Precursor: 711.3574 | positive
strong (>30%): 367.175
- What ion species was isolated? [2M+Na]+
- Neutral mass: 344.1848
- Elemental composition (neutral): C18H24N4O3
- Deduce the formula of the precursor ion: C36H48N8NaO6+
- Instrument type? Bruker timsTOF Pro 2
- Energy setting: 20 eV
- Collision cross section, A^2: 269.2
